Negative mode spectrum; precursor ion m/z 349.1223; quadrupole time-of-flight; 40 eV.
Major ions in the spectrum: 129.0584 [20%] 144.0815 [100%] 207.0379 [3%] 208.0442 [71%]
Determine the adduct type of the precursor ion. [M-H]-. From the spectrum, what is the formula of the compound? C17H22N2O4S. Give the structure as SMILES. Cc1c(S(=O)(=O)N2CCCC(C)C2C(=O)O)c2ccccc2n1C. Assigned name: 1-[(1,2-dimethyl-1H-indol-3-yl)sulfonyl]-3-methylpiperidine-2-carboxylic acid.
